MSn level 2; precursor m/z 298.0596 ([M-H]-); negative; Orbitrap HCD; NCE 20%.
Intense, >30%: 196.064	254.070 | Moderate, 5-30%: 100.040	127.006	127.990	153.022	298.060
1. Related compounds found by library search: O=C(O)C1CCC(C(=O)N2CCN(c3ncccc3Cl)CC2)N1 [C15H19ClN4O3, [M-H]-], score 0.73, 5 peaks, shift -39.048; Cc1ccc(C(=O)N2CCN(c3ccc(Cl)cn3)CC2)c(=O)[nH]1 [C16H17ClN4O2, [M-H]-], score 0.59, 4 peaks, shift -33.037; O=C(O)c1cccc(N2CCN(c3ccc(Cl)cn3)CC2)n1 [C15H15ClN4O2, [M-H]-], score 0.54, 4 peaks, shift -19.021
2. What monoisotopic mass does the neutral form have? 299.0673
3. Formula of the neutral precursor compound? C12H14ClN3O4
4. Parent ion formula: C12H13ClN3O4-
5. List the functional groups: carboxylic acid; amide; alcohol; pyridine; piperazine; aryl chloride
6. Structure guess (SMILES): N1(C(=O)CO)CCN(c2ncc(C(=O)O)cc2Cl)CC1
